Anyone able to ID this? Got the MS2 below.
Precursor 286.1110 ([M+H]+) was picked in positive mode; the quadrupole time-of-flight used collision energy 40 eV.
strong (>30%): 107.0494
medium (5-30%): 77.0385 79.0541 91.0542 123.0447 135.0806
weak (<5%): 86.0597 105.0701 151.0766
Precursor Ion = C13H20NO4S+
Fragments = 135.0806 C9H11O+, 107.0494 C7H7O+, 91.0542 C7H7+, 79.0541 C6H7+, 77.0385 C6H5+
Formula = C13H19NO4S
Rdbe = 5
Groups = sulfonamide, benzene ring, morpholine
Smiles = CCOc1cc(C)ccc1S(=O)(=O)N1CCOCC1
